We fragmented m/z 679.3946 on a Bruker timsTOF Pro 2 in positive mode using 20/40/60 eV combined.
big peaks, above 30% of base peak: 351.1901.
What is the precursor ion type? [2M+Na]+
Q: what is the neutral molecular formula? C17H24N6O
Total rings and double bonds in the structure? 9
